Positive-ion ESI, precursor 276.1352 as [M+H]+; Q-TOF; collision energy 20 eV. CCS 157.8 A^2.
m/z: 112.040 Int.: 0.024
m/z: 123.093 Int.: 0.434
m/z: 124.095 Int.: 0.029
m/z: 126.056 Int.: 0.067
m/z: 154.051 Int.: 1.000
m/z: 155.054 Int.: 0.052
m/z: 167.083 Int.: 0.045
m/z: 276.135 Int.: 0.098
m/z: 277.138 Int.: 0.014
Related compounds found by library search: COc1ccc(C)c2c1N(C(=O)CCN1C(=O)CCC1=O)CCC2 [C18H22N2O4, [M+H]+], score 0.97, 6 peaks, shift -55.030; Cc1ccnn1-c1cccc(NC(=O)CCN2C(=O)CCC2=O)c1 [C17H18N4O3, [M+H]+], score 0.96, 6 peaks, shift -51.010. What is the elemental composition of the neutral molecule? C14H17N3O3. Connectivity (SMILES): Cc1cccnc1N(C)C(=O)CCN1C(=O)CCC1=O.
